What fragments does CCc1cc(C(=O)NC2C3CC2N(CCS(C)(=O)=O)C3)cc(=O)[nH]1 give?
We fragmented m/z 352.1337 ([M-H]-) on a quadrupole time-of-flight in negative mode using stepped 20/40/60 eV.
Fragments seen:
INTENSE	93.002 / 246.125
MODERATE	122.062 / 165.066 / 203.082 / 352.138
FAINT	63.962 / 136.066 / 191.079 / 191.084 / 205.106 / 218.091
